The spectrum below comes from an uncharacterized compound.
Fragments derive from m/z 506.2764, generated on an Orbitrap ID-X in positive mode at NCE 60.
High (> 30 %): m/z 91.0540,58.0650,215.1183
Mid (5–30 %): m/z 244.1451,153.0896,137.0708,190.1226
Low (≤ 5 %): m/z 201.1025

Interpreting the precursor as [M+H]+ gives M = 506.2764 - 1.0073, i.e. 505.2691 Da.
5 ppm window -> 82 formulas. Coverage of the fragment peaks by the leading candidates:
C20H37ClFN9O3 -0.1 ppm, 100%
C28H35N5O4 +0.4 ppm, 100%
C25H36FN5O5 -1.8 ppm, 100%
C23H36ClN9O2 +2.1 ppm, 100%
C22H36N9O3P +2.5 ppm, 100%
Equal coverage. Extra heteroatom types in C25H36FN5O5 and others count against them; C28H35N5O4 stands (+0.4 ppm, RDBE 14).
MS2 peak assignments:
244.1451 C14H18N3O+, loss of C14H18N2O3
215.1183 C13H15N2O+, loss of C15H21N3O3
153.0896 C7H11N3O+, loss of C21H25N2O3
91.0540 C7H7+, loss of C21H29N5O4; benzyl/tropylium
58.0650 C3H8N+, loss of C25H28N4O4
Cleaved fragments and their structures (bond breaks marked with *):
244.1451 *N1CCC2=NN(C)C(=O)C2(Cc2ccccc2)C1
153.0896 *N1CCC2=NN(C)C(=O)C2(*)C1
58.0650 *C(C)(C)N
Here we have Capromorelin, C28H35N5O4, whose SMILES is CN1N=C2CCN(C(=O)C(COCc3ccccc3)NC(=O)C(C)(C)N)CC2(Cc2ccccc2)C1=O.
Based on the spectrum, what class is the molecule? Organic acids and derivatives > Carboxylic acids and derivatives > Amino acids, peptides, and analogues
